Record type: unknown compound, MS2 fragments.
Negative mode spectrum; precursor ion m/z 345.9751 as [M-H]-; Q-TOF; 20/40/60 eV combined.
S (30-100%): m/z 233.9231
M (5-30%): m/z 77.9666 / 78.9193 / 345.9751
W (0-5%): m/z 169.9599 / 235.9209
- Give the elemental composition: C12H14BrNO4S
- What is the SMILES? O=C(O)CC(NS(=O)(=O)c1ccccc1Br)C1CC1
